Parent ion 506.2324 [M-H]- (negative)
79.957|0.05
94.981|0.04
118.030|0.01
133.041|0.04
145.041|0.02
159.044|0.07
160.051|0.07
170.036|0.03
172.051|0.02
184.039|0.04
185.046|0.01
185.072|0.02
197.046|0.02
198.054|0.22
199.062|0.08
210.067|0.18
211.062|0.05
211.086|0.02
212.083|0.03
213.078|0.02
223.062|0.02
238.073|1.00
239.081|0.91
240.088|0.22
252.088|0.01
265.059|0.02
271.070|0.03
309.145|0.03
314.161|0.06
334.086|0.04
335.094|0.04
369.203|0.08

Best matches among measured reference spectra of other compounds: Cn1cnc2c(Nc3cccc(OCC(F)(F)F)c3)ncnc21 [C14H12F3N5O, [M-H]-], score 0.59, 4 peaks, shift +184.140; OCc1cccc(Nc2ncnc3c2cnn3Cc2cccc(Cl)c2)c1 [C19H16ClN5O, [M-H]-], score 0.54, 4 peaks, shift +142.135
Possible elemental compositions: C15H35F2N9O6S (-0.5 ppm), C26H30FN7O3 (+0.5 ppm), C20H35ClF5N5O2 (-0.5 ppm), C23H39F2N3O3S2 (-0.8 ppm), C17H40F2N7O2PS2 (+1.2 ppm); 117 CHNOPSFCl formulas within 5 ppm
What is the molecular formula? C26H30FN7O3
Write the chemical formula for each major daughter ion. 369.203 C19H25N6O2-, 240.088 C12H10N5O-, 238.073 C12H8N5O-
In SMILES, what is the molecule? CCN(CCO)CCCOc1ccc2c(Nc3cc(CC(=O)Nc4cccc(F)c4)[nH]n3)ncnc2c1
Identified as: barasertib-HQPA
Instrument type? Orbitrap ID-X
Energy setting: 60% (normalized)
